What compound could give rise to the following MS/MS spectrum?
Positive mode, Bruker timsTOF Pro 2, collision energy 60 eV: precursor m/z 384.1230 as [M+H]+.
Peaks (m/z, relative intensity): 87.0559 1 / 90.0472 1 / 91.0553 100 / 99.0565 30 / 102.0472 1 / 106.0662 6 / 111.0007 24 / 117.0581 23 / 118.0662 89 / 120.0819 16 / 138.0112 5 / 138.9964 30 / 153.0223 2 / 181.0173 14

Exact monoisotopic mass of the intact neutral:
383.1149
Ion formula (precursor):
C19H19ClN5O2+
Top-ranked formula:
C19H18ClN5O2
Note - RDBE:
13
Structure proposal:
O=C1NCCN1Cc1ccccc1NCc1nnc(-c2cccc(Cl)c2)o1
